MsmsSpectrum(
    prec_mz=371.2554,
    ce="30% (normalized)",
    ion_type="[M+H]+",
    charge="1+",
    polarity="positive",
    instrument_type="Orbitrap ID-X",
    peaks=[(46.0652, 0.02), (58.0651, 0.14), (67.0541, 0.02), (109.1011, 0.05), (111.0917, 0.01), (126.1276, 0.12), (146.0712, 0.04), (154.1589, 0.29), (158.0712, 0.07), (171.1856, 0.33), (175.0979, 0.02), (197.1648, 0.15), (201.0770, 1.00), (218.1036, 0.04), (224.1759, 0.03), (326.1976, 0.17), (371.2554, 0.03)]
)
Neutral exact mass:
370.2481
Molecular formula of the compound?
C20H30N6O
What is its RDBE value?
9
What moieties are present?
tertiary amine; urea; pyridine; imidazole
Deduced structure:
CN(C)C(CNC(=O)NCc1ccc(-n2ccnc2)nc1)C1CCCCC1
